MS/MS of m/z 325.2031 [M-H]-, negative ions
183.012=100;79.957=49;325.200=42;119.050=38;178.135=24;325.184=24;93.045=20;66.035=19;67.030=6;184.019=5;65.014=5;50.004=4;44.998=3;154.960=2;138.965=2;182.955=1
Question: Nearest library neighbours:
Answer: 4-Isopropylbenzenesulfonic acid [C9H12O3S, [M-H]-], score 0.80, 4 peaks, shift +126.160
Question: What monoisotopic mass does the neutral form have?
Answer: 326.2107
Question: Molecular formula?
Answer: C19H26N4O
Question: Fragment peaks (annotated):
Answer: 178.135 C10H16N3-, 119.050 C8H7O-, 93.045 C5H5N2-
Question: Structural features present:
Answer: amide, tertiary amine, benzene ring, piperidine, pyrazole
Question: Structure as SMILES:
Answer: Cc1cccc(C)c1NC(=O)c1cnn(CCN2CCCCC2)c1
Question: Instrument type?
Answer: Orbitrap ID-X, MSn scans merged into one pseudo-MS2
Question: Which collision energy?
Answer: stepped or merged NCE 20/40/45/60
